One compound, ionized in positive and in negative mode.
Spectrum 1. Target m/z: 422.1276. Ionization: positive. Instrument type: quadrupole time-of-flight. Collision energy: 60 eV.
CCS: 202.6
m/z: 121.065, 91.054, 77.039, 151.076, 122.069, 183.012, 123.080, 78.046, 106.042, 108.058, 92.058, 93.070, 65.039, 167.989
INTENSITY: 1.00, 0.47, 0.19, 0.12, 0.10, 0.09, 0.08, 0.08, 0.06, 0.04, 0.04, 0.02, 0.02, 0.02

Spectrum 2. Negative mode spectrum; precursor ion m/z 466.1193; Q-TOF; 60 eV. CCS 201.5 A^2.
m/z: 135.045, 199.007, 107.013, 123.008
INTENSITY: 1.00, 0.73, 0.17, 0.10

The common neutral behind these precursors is 421.1203 from 422.1276 as [M+H]+; 421.1211 from 466.1193 as [M+HCOO]-.
1. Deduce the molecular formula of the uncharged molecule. C20H23NO7S
2. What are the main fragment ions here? from the [M+H]+ precursor, 183.012 C8H7O3S+, 151.076 C9H11O2+, 121.065 C8H9O+, 91.054 C7H7+, 77.039 C6H5+
3. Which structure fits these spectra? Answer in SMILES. COc1ccc(OC)c(CNC(=O)CCS(=O)(=O)c2ccc3c(c2)OCCO3)c1
